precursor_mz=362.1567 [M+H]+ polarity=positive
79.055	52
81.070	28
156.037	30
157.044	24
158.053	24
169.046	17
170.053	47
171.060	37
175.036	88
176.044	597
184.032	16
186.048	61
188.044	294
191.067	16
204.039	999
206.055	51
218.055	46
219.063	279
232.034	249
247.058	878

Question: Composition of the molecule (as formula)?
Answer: C20H21F2NO3
Question: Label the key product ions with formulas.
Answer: 247.058 C14H9F2O2+; 219.063 C13H9F2O+; 204.039 C12H6F2O+; 188.044 C12H6F2+; 176.044 C11H6F2+
Question: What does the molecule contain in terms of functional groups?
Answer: amide, alcohol, methoxy, benzene ring, aryl fluoride
Question: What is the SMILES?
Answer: COc1ccc(-c2ccc(C(=O)NCCC3(O)CCC3)c(F)c2)c(F)c1
Question: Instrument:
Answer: Bruker timsTOF Pro 2
Question: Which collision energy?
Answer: 60 eV
Question: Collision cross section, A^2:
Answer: 189.0
